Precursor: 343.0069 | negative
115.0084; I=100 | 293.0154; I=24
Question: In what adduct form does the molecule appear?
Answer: [M+Cl]-
Question: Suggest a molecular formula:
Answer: C8H8N10S2
Question: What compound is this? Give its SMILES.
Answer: Cn1nnnc1Sc1ccc(Sc2nnnn2C)nn1
Question: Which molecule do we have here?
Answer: 3,6-bis[(1-methyl-1H-tetraazol-5-yl)sulfanyl]pyridazine
Question: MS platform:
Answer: Orbitrap ID-X
Question: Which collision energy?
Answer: 20% (normalized)
